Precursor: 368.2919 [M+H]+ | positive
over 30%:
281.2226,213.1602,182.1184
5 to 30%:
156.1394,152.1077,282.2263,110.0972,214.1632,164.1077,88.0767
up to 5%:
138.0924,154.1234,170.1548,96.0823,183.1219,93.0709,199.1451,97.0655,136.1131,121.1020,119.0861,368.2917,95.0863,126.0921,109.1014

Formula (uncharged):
C20H37N3O3
Which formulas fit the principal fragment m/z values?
281.2226 C16H29N2O2+, 213.1602 C11H21N2O2+, 182.1184 C10H16NO2+
Give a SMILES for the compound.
CC(C)CC(CNC(=O)N1CCCC2(CCOCC2)C1)N1CCOCC1
Instrument:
Bruker timsTOF Pro 2
Energy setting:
40 eV
CCS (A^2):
195.2
